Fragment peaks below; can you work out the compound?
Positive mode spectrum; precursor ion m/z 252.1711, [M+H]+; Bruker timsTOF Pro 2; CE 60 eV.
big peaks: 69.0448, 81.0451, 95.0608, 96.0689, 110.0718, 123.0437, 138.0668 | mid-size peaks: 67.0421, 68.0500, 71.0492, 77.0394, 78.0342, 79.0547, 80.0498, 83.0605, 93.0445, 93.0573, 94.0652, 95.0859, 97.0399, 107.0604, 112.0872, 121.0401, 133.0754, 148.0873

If [M+H]+ is correct, the neutral compound is 252.1711 - 1.0073 = 251.1638 Da.
We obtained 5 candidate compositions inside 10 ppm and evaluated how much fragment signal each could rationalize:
C13H21N3O2 +1.8 ppm, 100%
C11H26NO3P -4.8 ppm, 49%
C8H22ClN7 +5.2 ppm, 18%
Since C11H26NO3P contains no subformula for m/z 96.0689, and C13H21N3O2 yields C5H8N2+, the latter is preferred.
The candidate C13H21N3O2 wins on explained fragment intensity; error +1.8 ppm, RDBE 5.
Annotated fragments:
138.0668 C6H8N3O+, loss of C7H14O
110.0718 C5H8N3+, loss of C8H14O2
96.0689 C5H8N2+, loss of C8H14NO2
95.0608 C5H7N2+, loss of C8H15NO2
81.0451 C4H5N2+, loss of C9H17NO2
Structural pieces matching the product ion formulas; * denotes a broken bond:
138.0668 *C(=O)Nc1cn(C)nc1C
110.0718 *Nc1cn(C)nc1C
96.0689 *c1cn(C)nc1C
95.0608 *c1cn(C)nc1C
Formula C13H21N3O2 - structure CCC1OCCCC1C(=O)Nc1cn(C)nc1C.
